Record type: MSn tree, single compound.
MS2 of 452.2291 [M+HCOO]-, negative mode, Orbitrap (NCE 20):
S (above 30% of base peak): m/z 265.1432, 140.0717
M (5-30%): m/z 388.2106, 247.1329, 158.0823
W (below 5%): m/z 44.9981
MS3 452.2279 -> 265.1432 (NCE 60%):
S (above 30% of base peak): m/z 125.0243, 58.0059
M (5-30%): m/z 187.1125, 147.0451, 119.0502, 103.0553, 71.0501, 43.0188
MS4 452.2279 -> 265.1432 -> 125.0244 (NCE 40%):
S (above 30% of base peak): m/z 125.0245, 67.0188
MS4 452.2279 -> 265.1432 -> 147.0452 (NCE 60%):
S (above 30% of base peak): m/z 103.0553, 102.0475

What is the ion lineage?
C23H34NO8- -(C8H13NO4)-> C15H21O4- -(C9H16O)-> C6H5O3-
C23H34NO8- -(C8H13NO4)-> C15H21O4- -(C6H14O2)-> C9H7O2-
FORMULA	C22H33NO6
NP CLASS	Terpenoids; Sesquiterpenoids; Drimane sesquiterpenoids
SMILES	CC(=O)NC(C(=O)OC1CCC(C)(C)C2CC=C3C(=O)OCC3(O)C12C)C(C)C
NAME	Berkedrimane B
